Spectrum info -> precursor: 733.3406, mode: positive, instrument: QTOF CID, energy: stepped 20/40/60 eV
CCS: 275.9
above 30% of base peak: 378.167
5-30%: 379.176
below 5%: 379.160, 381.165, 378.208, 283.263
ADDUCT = [2M+Na]+
NEUTRAL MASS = 355.1757
FORMULA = C17H21N7O2
RDBE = 11
